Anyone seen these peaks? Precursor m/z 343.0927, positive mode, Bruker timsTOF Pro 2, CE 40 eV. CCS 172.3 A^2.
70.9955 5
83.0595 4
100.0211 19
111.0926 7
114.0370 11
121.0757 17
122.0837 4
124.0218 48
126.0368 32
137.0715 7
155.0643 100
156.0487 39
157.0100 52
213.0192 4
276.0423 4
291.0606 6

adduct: [M+H]+
formula: C15H16F2N2O3S
groups: amide; phenol; methoxy; benzene ring; thiazole; aryl fluoride
smiles: COC(C)c1nc(CN(C)C(=O)c2c(O)cc(F)cc2F)cs1
